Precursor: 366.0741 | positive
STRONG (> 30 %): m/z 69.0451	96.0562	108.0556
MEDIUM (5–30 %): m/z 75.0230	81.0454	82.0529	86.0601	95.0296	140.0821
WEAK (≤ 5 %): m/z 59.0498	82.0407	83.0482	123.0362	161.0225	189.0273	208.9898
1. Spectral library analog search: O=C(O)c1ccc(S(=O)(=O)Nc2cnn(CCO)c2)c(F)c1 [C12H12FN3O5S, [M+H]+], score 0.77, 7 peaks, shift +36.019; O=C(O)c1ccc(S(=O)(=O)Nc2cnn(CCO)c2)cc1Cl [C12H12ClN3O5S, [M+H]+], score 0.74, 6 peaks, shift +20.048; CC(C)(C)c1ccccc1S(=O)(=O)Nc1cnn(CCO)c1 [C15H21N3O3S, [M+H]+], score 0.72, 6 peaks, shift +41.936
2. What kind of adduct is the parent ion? [M+H]+
3. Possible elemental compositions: C15H16Cl2F3N3 (-1.4 ppm), C13H14F3N3O4S (+3.0 ppm), C10H19Cl2F2N5OS (+3.5 ppm), C11H18ClF2NO8 (-5.7 ppm); 134 CHNOPSFCl formulas within 10 ppm
4. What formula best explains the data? C13H14F3N3O4S
5. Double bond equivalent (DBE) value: 7
6. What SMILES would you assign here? COCCn1cc(NS(=O)(=O)c2ccc(OC(F)(F)F)cc2)cn1
7. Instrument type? Bruker timsTOF Pro 2
8. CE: 60 eV
9. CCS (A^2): 182.2
